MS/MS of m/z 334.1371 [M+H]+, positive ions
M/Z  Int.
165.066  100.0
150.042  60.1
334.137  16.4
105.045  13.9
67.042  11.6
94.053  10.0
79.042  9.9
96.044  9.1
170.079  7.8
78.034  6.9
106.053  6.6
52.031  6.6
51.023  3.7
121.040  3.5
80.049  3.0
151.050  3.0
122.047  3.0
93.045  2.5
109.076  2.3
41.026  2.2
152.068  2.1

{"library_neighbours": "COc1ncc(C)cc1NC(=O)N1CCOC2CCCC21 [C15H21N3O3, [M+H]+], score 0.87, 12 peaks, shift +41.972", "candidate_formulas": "C14H18F3N3O3 (-0.6 ppm), C9H24N3O8P (-0.8 ppm), C14H21ClF5N (+4.7 ppm); 27 CHNOPSFCl formulas within 5 ppm", "formula": "C14H18F3N3O3", "fragments": "165.066 C8H9N2O2+; 150.042 C7H6N2O2+; 105.045 C6H5N2+; 94.053 C5H6N2+; 67.042 C4H5N+", "smiles": "COc1ncc(C)cc1NC(=O)N1CCC(O)(C(F)(F)F)CC1", "instrument": "Orbitrap ID-X, MSn scans merged into one pseudo-MS2", "collision_energy": "merged NCE 20/30/40/60"}
